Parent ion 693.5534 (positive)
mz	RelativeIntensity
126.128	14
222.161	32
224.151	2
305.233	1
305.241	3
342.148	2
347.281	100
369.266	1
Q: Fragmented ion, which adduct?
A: [2M+H]+
Q: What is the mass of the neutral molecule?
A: 346.2733
Q: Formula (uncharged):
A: C20H34N4O
Q: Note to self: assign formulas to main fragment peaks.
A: 347.281 C20H35N4O+; 222.161 C12H20N3O+; 126.128 C8H16N+
Q: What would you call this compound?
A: 2-cyclobutyl-N-[1-(3-methylbutyl)-5-(propan-2-yl)-1H-pyrazol-4-yl]pyrrolidine-1-carboxamide
Q: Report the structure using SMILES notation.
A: CC(C)CCn1ncc(NC(=O)N2CCCC2C2CCC2)c1C(C)C
Q: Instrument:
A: Bruker timsTOF Pro 2
Q: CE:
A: 20/40/60 eV combined
Q: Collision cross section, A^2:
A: 266.0
